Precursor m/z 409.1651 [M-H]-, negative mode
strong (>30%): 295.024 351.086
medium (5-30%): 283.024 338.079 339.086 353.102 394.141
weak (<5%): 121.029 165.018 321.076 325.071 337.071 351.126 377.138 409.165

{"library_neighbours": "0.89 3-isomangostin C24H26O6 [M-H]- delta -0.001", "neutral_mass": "410.1729", "formula": "C24H26O6", "precursor_ion": "C24H25O6-", "fragments": "394.141 C23H22O6-, 353.102 C20H17O6-, 351.086 C20H15O6-, 339.086 C19H15O6-, 338.079 C19H14O6-, 283.024 C15H7O6-", "np_class": "Shikimates and Phenylpropanoids / Xanthones", "smiles": "COc1c(O)cc2oc3cc(O)c4c(c3c(=O)c2c1CC=C(C)C)OC(C)(C)CC4", "name": "1-Isomangostin", "reported_from": "Garcinia mangostana", "instrument": "Orbitrap ID-X", "collision_energy": "45% (normalized)"}
